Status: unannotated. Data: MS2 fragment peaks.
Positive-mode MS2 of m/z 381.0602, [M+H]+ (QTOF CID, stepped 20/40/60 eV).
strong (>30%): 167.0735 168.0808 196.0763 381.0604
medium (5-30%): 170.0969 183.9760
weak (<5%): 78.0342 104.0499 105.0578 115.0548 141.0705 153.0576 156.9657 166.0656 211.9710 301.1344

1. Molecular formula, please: C20H17BrN2O
2. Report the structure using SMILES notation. c1(C(=O)Nc2ccc(C)cc2Br)cccc(-c2ccccn2)c1C
